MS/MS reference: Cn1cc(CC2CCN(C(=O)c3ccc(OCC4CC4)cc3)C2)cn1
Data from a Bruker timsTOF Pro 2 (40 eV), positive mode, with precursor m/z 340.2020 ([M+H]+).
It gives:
s, 30-100%: 121.029. m, 5-30%: 166.135 175.076. w, 0-5%: 93.034 95.061 149.108 192.114.
CCS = 188.4
